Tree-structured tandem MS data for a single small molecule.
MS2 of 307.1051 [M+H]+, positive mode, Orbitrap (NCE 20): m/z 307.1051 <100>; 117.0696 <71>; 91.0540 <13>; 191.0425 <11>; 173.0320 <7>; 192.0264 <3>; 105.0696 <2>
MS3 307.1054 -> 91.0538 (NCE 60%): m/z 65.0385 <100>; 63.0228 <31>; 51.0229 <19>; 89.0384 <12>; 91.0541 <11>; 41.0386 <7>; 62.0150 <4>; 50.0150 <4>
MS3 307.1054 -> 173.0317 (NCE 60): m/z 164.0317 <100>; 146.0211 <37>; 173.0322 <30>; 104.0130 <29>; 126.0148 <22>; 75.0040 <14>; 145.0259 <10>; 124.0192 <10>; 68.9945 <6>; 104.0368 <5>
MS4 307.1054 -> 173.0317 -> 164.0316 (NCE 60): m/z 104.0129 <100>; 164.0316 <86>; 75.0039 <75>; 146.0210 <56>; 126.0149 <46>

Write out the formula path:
C16H14F3N2O+ -(C9H7F3N2O)-> C7H7+
C16H14F3N2O+ -(C9H10O)-> C7H4F3N2+
Proposed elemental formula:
C16H13F3N2O
SMILES:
FC(F)(F)c1ccc(C2=NC(Cc3ccccc3)CO2)nc1
Q: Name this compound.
(S)-4-Benzyl-2-(5-(trifluoromethyl)pyridin-2-yl)-4,5-dihydrooxazole
